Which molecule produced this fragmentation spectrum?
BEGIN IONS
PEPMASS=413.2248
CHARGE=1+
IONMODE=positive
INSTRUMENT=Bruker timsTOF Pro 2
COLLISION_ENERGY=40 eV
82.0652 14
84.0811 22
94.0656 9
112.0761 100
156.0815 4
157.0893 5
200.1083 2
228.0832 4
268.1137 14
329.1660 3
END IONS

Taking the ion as [M+H]+, the neutral mass is 413.2248 - 1.0073 = 412.2175 Da.
Of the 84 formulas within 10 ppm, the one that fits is C24H29FN2O3 (+3.2 ppm, RDBE 11).
Formulas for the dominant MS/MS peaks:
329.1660 C19H22FN2O2+, loss of C5H8O
268.1137 C17H15FNO+, loss of C7H15NO2
228.0832 C14H11FNO+, loss of C10H19NO2
112.0761 C6H10NO+, loss of C18H20FNO2
94.0656 C6H8N+, loss of C18H22FNO3
84.0811 C5H10N+, loss of C19H20FNO3; tetrahydropyridinium (piperidine type)
82.0652 C5H8N+, loss of C19H22FNO3
Matched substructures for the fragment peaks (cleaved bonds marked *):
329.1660 *N1CCC(C(=O)Nc2cccc(COc3cccc(F)c3)c2)CC1
94.0656 *Nc1cccc(*)c1
84.0811 *C1CCN(*)CC1
82.0652 *C1CCN(*)CC1
The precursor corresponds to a C24H29FN2O3 species with structure CC(C)(C)C(=O)N1CCC(C(=O)Nc2cccc(COc3cccc(F)c3)c2)CC1.
